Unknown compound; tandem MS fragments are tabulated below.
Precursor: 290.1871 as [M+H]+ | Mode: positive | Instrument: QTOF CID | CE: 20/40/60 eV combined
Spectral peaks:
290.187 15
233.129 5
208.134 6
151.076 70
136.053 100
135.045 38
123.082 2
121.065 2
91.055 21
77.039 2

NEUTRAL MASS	289.1790
PRECURSOR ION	C16H24N3O2+
FRAGMENTS	208.134 C12H18NO2+, 151.076 C9H11O2+, 135.045 C8H7O2+, 91.055 C7H7+
DIAGNOSTIC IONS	91.055 = benzyl/tropylium, 77.039 = phenyl
FORMULA	C16H23N3O2
RDBE	7
GROUPS	methoxy, secondary amine, benzene ring, pyrazole
SMILES	c1ccc(CNC(C)Cn2cc(C)cn2)c(OC)c1OC
